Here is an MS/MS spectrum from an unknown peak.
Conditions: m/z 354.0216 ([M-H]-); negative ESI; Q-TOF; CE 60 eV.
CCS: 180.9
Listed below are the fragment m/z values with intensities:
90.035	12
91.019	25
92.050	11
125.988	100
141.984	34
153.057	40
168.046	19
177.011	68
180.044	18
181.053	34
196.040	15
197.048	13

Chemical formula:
C15H14ClNO5S
Predicted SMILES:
CCOc1cc(S(=O)(=O)Nc2ccc(C(=O)O)cc2)ccc1Cl
Which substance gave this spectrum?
4-(4-chloro-3-ethoxybenzenesulfonamido)benzoic acid
